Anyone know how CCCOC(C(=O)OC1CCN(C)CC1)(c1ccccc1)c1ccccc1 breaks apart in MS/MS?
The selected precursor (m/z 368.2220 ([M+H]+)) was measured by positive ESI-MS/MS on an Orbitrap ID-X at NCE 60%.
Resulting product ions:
big peaks, over 30%:
44.0493 [C2H6N+] 96.0803 [C6H10N+] 98.0959 [C6H12N+] 105.0330 116.1065 [C6H14NO+]
mid-size peaks, 5 to 30%:
114.0909 [C6H12NO+] 167.0851 [C13H11+] 183.0800 [C13H11O+]
